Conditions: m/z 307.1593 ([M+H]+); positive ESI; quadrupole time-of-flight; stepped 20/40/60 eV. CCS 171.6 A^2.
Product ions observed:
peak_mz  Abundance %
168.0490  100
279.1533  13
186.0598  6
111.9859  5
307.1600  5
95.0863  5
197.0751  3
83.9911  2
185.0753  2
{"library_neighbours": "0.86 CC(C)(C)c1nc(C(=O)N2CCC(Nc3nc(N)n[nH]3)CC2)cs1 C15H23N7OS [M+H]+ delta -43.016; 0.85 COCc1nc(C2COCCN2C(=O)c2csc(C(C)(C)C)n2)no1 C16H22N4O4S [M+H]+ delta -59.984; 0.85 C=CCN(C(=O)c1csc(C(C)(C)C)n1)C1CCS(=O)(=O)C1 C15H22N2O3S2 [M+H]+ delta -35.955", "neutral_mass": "306.1514", "candidate_formulas": "C12H23FN4O2S (-1.8 ppm), C15H22N4OS (+1.9 ppm), C13H27N2O2PS (-3.5 ppm), C12H20F2N4O3 (+5.5 ppm), C14H26O5S (+6.3 ppm); 26 CHNOPSFCl formulas within 10 ppm", "formula": "C15H22N4OS", "smiles": "CC(C)(C)c1nc(C(=O)N2CCCC(C3(C)N=N3)C2)cs1"}
